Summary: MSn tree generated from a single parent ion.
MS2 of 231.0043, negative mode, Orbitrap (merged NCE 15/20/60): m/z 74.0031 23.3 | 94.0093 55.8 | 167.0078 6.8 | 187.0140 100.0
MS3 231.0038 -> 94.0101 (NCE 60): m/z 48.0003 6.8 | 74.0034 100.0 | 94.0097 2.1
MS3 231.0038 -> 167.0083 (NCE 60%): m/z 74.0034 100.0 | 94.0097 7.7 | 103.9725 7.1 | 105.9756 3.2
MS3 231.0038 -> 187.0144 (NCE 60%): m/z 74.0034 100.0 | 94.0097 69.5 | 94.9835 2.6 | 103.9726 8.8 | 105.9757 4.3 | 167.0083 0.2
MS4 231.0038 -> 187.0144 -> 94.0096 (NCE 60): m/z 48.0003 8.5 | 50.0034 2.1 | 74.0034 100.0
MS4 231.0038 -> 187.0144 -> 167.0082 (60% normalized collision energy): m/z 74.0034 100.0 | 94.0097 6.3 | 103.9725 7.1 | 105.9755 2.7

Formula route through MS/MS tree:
C8H5F2N2O2S- -(CHFO2)-> C7H4FN2S-
C8H5F2N2O2S- -(CO2)-> C7H5F2N2S- -(FH)-> C7H4FN2S-
Question: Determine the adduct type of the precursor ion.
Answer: [M-H]-
Question: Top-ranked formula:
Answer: C8H6F2N2O2S
Question: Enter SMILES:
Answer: Cn1nc(C(F)F)c2cc(C(=O)O)sc21
